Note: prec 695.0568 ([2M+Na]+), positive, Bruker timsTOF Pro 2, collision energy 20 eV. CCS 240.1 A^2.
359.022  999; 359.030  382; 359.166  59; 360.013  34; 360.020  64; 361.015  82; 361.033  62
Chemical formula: C13H12N4O3S2.
